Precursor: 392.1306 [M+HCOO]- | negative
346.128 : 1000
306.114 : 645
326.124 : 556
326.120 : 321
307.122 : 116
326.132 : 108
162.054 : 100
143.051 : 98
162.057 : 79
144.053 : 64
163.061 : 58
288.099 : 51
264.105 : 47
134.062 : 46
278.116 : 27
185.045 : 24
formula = C19H19F2NO3
smiles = O=C(NCc1cccc(CO)c1)C1Cc2ccccc2OC1C(F)F
instrument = Bruker timsTOF Pro 2
collision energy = 20 eV
ccs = 188.9
